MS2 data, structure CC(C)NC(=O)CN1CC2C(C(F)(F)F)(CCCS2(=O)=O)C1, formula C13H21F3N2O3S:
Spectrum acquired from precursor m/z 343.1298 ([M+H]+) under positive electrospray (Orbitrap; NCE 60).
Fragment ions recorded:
dominant [over 30%] | 149.045 [C6H6F3N+] 256.062 [C9H13F3NO2S+] 57.057 [C3H7N+] 190.084 [C9H11F3N+]
intermediate [5 to 30%] | 191.092 [C9H12F3N+] 122.096 80.049 [C5H6N+] 58.065 [C3H8N+] 148.037 [C6H5F3N+] 42.034 [C2H4N+]
minor [up to 5%] | 162.052 [C7H7F3N+] 171.085 150.052 [C6H7F3N+]
